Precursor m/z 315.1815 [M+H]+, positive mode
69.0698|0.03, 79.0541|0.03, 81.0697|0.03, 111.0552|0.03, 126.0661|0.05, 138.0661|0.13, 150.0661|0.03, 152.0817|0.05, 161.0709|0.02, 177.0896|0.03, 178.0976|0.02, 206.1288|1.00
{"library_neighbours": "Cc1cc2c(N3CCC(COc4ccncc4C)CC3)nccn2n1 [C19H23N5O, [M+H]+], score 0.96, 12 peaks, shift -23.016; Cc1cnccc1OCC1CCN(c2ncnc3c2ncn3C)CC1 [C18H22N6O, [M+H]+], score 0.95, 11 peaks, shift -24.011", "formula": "C17H22N4O2", "rdbe": "9", "smiles": "COc1nccnc1N1CCC(COc2ncccc2C)CC1", "instrument": "Orbitrap ID-X", "collision_energy": "merged NCE 15/20/60"}
